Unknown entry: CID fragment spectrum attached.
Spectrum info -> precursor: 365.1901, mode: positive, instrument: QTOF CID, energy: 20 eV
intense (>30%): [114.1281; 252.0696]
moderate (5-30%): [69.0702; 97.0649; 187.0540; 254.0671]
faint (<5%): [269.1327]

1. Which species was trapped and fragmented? [M+H]+
2. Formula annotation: C19H28N2O3S
3. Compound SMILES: CN(C1CCCCC1)S(=O)(=O)c1ccccc1NC(=O)C1CCCC1
